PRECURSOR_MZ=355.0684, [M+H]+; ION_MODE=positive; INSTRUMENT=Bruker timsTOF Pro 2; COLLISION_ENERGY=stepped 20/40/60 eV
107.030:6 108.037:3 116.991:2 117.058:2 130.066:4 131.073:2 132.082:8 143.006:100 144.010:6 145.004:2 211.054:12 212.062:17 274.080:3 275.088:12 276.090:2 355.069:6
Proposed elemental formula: C16H16ClFN2O2S
Give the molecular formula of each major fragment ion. 211.054 C9H11N2O2S+; 143.006 C7H5ClF+; 107.030 C7H4F+
Which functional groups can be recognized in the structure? aniline nitrogen; sulfonamide; benzene ring; aryl fluoride; aryl chloride
2D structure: NS(=O)(=O)c1ccc2c(c1)N(Cc1ccc(Cl)c(F)c1)CCC2
State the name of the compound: 1-[(4-chloro-3-fluorophenyl)methyl]-1,2,3,4-tetrahydroquinoline-7-sulfonamide
